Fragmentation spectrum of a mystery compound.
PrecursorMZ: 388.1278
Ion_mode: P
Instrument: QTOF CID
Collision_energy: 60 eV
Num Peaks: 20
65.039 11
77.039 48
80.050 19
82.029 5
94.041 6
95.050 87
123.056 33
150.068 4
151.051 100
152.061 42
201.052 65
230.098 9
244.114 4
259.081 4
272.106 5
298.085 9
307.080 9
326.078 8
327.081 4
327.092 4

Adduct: [M+H]+
Fragments: 201.052 C13H7F2+; 151.051 C7H7N2O2+; 77.039 C6H5+
Formula: C20H16F3N3O2
Smiles: Cc1n[nH]c(=O)c(C(=O)Nc2ccc(-c3ccccc3)c(C(F)(F)F)c2)c1C
Name: 5,6-dimethyl-3-oxo-N-[2-(trifluoromethyl)-[1,1'-biphenyl]-4-yl]-2,3-dihydropyridazine-4-carboxamide
